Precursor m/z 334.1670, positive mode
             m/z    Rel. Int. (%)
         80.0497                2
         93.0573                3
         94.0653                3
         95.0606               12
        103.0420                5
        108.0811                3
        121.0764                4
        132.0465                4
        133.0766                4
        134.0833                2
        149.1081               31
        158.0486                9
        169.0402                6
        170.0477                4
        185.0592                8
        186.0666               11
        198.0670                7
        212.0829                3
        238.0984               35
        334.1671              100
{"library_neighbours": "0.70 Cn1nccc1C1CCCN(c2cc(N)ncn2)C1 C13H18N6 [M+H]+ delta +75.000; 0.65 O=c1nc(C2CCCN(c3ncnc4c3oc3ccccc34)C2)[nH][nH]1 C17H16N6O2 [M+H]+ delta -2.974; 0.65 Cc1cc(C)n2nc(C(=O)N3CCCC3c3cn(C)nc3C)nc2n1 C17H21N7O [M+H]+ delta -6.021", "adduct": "[M+H]+", "neutral_mass": "333.1590", "candidate_formulas": "C12H25F2NO7 (-0.6 ppm), C16H20FN5O2 (-1.1 ppm), C19H19N5O (+2.3 ppm), C15H27NO5S (-3.8 ppm), C16H23N5OS (-7.8 ppm); 35 CHNOPSFCl formulas within 10 ppm", "formula": "C19H19N5O", "smiles": "Cn1nccc1C1CCCCN1c1ncnc2c1oc1ccccc12", "instrument": "Bruker timsTOF Pro 2", "collision_energy": "20/40/60 eV combined", "ccs": "179.3"}
